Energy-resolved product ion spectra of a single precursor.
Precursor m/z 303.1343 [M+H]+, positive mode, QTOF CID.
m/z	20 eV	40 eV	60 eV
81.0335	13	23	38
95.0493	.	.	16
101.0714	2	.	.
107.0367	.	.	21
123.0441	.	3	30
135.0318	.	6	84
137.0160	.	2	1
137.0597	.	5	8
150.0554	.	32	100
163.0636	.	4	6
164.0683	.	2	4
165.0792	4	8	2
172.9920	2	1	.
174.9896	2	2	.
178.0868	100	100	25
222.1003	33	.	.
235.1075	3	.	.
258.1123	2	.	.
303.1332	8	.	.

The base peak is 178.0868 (C10H12NO2+) when the collision energy is low and 150.0554 (C8H8NO2+) when it is high.
Fragments: 222.1003 C11H14N2O3+, 178.0868 C10H12NO2+, 150.0554 C8H8NO2+, 135.0318 C7H5NO2+, 123.0441 C7H7O2+, 107.0367 C6H5NO+, 95.0493 C6H7O+, 81.0335 C5H5O+
Formula: C16H18N2O4
Smiles: COc1ccc2c(c1)N(CC(=O)NCc1ccco1)CCO2
